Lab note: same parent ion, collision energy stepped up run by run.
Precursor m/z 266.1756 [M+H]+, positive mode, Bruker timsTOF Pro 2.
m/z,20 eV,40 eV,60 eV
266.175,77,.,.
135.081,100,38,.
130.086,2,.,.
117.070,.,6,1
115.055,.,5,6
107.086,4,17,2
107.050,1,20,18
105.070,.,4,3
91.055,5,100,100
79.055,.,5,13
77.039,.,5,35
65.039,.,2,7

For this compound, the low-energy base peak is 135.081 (C9H11O+) and the high-energy base peak is 91.055 (C7H7+).
- Neutral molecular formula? C15H23NO3
- Inferred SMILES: CCOc1ccccc1CN1CCC(CO)(CO)C1
- Compound: {1-[(2-ethoxyphenyl)methyl]-3-(hydroxymethyl)pyrrolidin-3-yl}methanol
